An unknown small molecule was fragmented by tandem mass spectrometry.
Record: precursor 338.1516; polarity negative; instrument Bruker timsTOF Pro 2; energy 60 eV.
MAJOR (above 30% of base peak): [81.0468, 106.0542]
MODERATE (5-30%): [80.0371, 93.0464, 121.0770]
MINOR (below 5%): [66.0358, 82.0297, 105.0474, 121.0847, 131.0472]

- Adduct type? [M-H]-
- Neutral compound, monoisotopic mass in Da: 339.1583
- Composition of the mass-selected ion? C19H20N3O3-
- Annotate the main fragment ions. 121.0770 C7H9N2-, 106.0542 C6H6N2-, 105.0474 C6H5N2-, 93.0464 C5H5N2-, 81.0468 C4H5N2-
- Peak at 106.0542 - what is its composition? C6H6N2-
- Mass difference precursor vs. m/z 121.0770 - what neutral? C12H11NO3
- State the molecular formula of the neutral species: C19H21N3O3
- Degree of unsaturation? 11
- Groups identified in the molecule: carboxylic acid; lactam; benzene ring; imidazole
- Which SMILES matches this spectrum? Cn1ccnc1C1C(C(=O)O)CC(=O)N1CC1(c2ccccc2)CC1
- Putative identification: 2-(1-methyl-1H-imidazol-2-yl)-5-oxo-1-[(1-phenylcyclopropyl)methyl]pyrrolidine-3-carboxylic acid
